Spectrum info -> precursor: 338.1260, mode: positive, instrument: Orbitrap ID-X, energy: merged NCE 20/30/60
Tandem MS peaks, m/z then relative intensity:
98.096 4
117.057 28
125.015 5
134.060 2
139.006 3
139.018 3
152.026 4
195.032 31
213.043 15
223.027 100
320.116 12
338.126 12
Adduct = [M+H]+
Formula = C16H20ClN3O3
Smiles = CC1CCN(C(=O)c2cc(N3CCNC3=O)ccc2Cl)CC1O
